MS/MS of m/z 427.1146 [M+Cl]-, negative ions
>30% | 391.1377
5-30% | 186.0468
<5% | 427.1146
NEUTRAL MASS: 392.1449
FORMULA: C22H18F2N4O
GROUPS: amide, nitrile, benzene ring, pyridine, piperidine, aryl fluoride
SMILES: N#Cc1cnc2ccc(F)cc2c1N1CCC(C(=O)Nc2ccc(F)cc2)CC1
INSTRUMENT: Orbitrap ID-X
COLLISION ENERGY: 20% (normalized)
